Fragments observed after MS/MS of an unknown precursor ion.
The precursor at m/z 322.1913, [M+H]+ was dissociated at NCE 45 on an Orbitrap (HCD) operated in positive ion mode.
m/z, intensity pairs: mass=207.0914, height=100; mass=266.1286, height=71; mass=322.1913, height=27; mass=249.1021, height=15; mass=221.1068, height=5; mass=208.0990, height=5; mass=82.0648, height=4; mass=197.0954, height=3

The [M+H]+ assignment implies a neutral mass of 322.1913 - 1.0073 = 321.1840 Da.
A 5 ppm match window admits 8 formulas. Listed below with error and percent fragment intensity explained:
C12H24F5N3O +0.2 ppm, 94%
C20H23N3O -0.3 ppm, 100%
C10H21F2N9O +1.0 ppm, 98%
C12H27N5O3S +1.8 ppm, 100%
C13H20FN9 +4.5 ppm, 56%
Coverage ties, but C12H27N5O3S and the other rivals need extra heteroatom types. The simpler C20H23N3O is right (-0.3 ppm; RDBE 11).
Proposed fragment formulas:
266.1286 C16H16N3O+, loss of butene (C4H8)
249.1021 C16H13N2O+, loss of C4H11N
221.1068 C15H13N2+, loss of C5H11NO
208.0990 C14H12N2+, loss of C6H12NO
207.0914 C14H11N2+, loss of C6H13NO
These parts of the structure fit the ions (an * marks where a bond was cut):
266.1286 *NC(=O)CCc1ccc2nc(-c3ccccc3)[nH]c2c1
249.1021 *C(=O)CCc1ccc2nc(-c3ccccc3)[nH]c2c1
221.1068 *CCc1ccc2nc(-c3ccccc3)[nH]c2c1
208.0990 *Cc1ccc2nc(-c3ccccc3)[nH]c2c1
Assigned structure [nH]1c(-c2ccccc2)nc2ccc(CCC(=O)NC(C)(C)C)cc12; molecular formula C20H23N3O.
